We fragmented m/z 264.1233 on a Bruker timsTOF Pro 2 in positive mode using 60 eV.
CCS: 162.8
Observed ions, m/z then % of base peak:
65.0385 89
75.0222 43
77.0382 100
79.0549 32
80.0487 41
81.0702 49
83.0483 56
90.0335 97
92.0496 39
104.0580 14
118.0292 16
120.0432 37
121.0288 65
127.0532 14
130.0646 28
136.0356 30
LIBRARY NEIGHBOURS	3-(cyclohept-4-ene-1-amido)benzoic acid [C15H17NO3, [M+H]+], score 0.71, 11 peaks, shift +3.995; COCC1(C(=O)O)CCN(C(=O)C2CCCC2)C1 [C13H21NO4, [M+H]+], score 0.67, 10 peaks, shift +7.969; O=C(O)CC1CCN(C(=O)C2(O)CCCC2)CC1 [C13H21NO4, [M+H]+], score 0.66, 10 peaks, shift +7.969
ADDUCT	[M+H]+
NEUTRAL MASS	263.1158
CANDIDATE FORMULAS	C14H17NO4 (+1.0 ppm), C11H18FNO5 (-3.3 ppm), C9H18ClN5O2 (+4.3 ppm), C12H22FNS2 (-6.6 ppm), C12H14FN5O (-8.4 ppm); 14 CHNOPSFCl formulas within 10 ppm
FORMULA	C14H17NO4
FRAGMENTS	121.0288 C7H5O2+; 90.0335 C6H4N+; 83.0483 C5H7O+; 77.0382 C6H5+; 65.0385 C5H5+
DIAGNOSTIC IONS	77.0382 = phenyl
RDBE	7
SMILES	O=C(CCC1CCOC1)Nc1cccc(C(=O)O)c1
